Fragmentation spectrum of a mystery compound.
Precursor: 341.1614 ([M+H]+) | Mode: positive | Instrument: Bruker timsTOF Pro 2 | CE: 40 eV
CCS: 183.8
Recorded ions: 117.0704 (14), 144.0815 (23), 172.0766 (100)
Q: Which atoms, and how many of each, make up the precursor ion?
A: C18H21N4O3+
Q: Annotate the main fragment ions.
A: 172.0766 C11H10NO+, 144.0815 C10H10N+
Q: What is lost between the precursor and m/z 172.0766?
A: C7H11N3O2
Q: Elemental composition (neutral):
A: C18H20N4O3
Q: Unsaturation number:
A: 11
Q: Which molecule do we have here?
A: 4,6-dimethyl-2-[2-(5-methyl-1,3,4-oxadiazol-2-yl)morpholine-4-carbonyl]-1H-indole
Q: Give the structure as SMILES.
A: Cc1cc(C)c2cc(C(=O)N3CCOC(c4nnc(C)o4)C3)[nH]c2c1
